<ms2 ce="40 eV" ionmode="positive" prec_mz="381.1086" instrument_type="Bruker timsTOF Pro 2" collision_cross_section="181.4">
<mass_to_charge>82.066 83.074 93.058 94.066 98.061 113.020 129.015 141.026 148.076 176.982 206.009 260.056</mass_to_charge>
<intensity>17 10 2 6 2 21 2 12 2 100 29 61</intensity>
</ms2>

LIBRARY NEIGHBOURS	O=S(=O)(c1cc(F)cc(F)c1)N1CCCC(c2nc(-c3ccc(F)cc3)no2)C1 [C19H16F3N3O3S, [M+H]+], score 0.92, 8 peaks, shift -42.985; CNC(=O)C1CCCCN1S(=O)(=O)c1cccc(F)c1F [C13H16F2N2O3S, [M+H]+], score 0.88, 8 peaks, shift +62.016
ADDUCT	[M+H]+
FORMULA	C18H18F2N2O3S
SMILES	O=C(Nc1ccccc1)C1CCN(S(=O)(=O)c2cccc(F)c2F)CC1
NAME	1-(2,3-difluorobenzenesulfonyl)-N-phenylpiperidine-4-carboxamide
